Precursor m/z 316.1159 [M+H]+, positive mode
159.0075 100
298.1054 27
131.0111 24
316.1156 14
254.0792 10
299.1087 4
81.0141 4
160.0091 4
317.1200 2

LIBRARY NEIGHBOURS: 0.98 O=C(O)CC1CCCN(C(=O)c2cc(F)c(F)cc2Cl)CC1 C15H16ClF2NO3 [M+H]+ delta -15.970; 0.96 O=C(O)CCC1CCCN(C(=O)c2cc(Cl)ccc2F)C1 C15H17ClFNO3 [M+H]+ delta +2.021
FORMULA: C15H16F3NO3
SMILES: O=C(O)CC1CCCN(C(=O)c2cc(F)c(F)c(F)c2)CC1
INSTRUMENT: Bruker timsTOF Pro 2
COLLISION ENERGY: stepped 20/40/60 eV
CCS: 166.0
